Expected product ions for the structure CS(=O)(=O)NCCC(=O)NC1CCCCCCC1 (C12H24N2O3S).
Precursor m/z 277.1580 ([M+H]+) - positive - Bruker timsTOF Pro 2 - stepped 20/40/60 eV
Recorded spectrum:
mass/charge:
69.071 108.012 111.118 128.144 150.023 167.049 277.158
rel. int.:
0.04 0.60 0.13 0.04 1.00 1.00 0.23
Collision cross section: 168.9
